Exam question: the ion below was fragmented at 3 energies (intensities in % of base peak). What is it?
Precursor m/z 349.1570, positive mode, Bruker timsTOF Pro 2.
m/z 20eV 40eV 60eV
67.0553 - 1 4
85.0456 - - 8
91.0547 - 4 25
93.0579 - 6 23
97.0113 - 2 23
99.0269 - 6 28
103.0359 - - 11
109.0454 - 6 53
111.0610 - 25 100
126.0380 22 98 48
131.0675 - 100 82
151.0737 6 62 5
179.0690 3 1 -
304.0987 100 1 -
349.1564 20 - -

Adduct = [M+H]+
Fragments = 304.0987 C14H17F3NOS+; 151.0737 C7H10F3+; 131.0675 C7H9F2+; 103.0359 C5H5F2+; 91.0547 C7H7+
Formula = C16H23F3N2OS
Smiles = C1CC(C(=O)NCC(c2ccsc2)N(C)C)CC(C(F)(F)F)C1
